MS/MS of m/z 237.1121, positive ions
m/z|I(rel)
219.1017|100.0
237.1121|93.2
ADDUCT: [M+H-H2O]+
CANDIDATE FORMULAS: C13H18O5 (-0.1 ppm), C7H19N4O4P (+3.9 ppm), C10H19FO6 (-4.6 ppm); 8 CHNOPSFCl formulas within 5 ppm
FORMULA: C13H18O5
CLASS: Carbonyl compounds
NP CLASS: Polyketides / Phloroglucinols / Acyl phloroglucinols
NAME: Phomalone
SMILES: CCCC(=O)c1c(OC)cc(O)c(CCO)c1O
INSTRUMENT: Orbitrap ID-X
COLLISION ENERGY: 20% (normalized)
